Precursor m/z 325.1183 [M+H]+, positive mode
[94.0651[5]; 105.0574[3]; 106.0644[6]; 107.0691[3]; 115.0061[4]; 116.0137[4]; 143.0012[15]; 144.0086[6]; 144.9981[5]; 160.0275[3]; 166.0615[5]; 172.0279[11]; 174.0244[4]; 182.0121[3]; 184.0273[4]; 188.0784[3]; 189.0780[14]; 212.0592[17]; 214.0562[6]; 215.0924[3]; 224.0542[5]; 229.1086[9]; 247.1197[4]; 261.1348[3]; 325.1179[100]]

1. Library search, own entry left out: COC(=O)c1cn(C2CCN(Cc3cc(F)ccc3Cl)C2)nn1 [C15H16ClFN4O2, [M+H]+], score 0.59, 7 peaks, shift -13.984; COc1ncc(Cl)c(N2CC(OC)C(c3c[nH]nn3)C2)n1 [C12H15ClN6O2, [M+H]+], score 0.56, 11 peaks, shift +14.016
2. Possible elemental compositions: C9H18FN6O4P (-0.3 ppm), C13H17ClN6O2 (+2.7 ppm), C9H15F3N8S (+5.5 ppm), C10H20F4N2O3S (-6.3 ppm), C8H19F3N4O4S (+9.6 ppm); 65 CHNOPSFCl formulas within 10 ppm
3. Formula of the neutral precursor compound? C13H17ClN6O2
4. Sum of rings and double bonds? 8
5. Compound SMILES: COc1ncc(Cl)c(N2CC(OC)C(c3cn(C)nn3)C2)n1
6. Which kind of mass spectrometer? Bruker timsTOF Pro 2
7. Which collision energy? 20/40/60 eV combined
8. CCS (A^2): 172.1
